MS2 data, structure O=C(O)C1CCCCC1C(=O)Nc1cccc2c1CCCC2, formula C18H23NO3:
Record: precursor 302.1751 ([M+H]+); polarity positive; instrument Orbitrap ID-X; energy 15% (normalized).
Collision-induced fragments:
minor (0-5%) at m/z 256.170 [C17H22NO+].
moderate (5-30%) at m/z 155.070 [C8H11O3+]	302.175 [C18H24NO3+].
major (30-100%) at m/z 148.112 [C10H14N+]	284.165 [C18H22NO2+].
